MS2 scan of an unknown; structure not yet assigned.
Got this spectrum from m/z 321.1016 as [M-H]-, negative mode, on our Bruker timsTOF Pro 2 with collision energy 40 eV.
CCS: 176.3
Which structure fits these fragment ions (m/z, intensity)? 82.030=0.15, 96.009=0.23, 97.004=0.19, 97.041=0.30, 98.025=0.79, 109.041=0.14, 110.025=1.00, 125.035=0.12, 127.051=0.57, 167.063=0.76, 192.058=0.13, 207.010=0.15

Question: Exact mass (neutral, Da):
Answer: 322.1084
Question: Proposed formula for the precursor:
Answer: C16H18ClN2O3-
Question: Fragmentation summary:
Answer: 167.063 C10H12Cl-; 127.051 C5H7N2O2-; 110.025 C5H4NO2-; 98.025 C4H4NO2-; 97.041 C4H5N2O-
Question: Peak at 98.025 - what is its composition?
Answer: C4H4NO2-
Question: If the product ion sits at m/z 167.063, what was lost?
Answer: C6H6N2O3
Question: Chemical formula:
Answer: C16H19ClN2O3
Question: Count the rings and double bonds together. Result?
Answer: 8
Question: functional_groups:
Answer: amide; carbamate; benzene ring; aryl chloride
Question: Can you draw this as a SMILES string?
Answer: c1cc(Cl)cc(C(C(=O)N2CC3(CNC(=O)O3)C2)C(C)C)c1
Question: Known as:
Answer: 2-[2-(3-chlorophenyl)-3-methylbutanoyl]-5-oxa-2,7-diazaspiro[3.4]octan-6-one
